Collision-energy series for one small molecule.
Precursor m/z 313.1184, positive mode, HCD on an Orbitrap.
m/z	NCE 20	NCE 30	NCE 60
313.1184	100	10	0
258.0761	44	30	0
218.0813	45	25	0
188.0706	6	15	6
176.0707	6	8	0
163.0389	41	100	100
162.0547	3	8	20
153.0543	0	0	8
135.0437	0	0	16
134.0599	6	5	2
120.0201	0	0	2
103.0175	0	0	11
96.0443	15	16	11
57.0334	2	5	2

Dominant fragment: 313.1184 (C17H17N2O4+) at low energy, 163.0389 (C9H7O3+) at high energy.
- What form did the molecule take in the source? [M+H]+
- Peak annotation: 218.0813 C12H12NO3+; 188.0706 C11H10NO2+; 163.0389 C9H7O3+; 162.0547 C9H8NO2+; 135.0437 C8H7O2+; 103.0175 C7H3O+; 96.0443 C5H6NO+
- Write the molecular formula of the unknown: C17H16N2O4
- Which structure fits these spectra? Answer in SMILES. COC(=O)c1ccc(C(=O)N2CC(Oc3cccnc3)C2)cc1
